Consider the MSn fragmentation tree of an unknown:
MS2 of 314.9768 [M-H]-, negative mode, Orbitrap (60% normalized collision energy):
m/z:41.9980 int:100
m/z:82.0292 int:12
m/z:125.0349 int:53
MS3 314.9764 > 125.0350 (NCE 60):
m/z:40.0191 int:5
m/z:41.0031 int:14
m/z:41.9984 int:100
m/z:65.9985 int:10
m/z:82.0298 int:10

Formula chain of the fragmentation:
C12H9Cl2N2O2S- -(C7H4Cl2S)-> C5H5N2O2-
{"formula": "C12H10Cl2N2O2S", "smiles": "C(SCc1cc(=O)[nH]c(=O)[nH]1)c1ccc(Cl)c(Cl)c1"}
